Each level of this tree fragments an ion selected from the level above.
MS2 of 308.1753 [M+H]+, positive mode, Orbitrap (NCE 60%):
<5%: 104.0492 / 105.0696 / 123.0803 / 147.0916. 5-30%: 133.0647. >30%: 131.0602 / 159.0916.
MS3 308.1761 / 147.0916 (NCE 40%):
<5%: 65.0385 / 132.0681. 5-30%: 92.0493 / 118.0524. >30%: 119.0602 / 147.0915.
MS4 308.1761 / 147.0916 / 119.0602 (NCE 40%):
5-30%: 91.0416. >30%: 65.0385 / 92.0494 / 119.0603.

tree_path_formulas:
C19H22N3O+, minus C10H11NO gives C9H11N2+, minus C2H4 gives C7H7N2+
FORMULA: C19H21N3O
SMILES: CCn1nc(CNC(=O)c2cc(C)cc(C)c2)c2ccccc21
